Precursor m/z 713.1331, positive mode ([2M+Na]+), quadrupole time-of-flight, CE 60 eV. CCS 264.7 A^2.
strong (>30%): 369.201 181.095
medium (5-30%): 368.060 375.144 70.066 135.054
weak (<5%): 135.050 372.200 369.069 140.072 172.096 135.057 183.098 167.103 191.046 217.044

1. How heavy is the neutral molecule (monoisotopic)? 345.0718
2. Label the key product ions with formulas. 70.066 C4H8N+
3. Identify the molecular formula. C15H15N5OS2
4. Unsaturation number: 11
5. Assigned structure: C=CCN(Cc1cccs1)C(=O)c1sc(-c2nnc[nH]2)nc1C
